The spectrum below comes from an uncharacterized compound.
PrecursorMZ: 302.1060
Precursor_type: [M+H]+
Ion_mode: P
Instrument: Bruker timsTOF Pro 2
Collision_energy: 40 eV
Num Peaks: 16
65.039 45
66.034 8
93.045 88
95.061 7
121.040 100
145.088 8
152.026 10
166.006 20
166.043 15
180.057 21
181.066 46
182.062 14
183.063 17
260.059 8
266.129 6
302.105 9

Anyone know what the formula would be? C16H16ClN3O
Report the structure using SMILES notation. Cc1ccc(C(=O)N2CCCCc3cc(Cl)ccc32)nn1
